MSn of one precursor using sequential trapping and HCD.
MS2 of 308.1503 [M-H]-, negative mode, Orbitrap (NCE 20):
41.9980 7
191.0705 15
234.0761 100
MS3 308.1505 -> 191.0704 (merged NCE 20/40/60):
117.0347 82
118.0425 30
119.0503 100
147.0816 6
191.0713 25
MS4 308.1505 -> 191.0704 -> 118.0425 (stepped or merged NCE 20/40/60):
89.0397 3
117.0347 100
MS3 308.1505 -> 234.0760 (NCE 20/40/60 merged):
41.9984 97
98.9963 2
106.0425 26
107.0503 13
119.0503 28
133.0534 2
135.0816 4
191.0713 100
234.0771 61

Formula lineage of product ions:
C16H22NO5- -(C5H11NO2)-> C11H11O3- -(C3H5O2)-> C8H6O-
C16H22NO5- -(C4H10O)-> C12H12NO4-
Which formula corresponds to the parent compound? C16H23NO5. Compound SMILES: N(C(=O)OC(C)(C)C)C(Cc1ccc(OCC)cc1)C(=O)O.
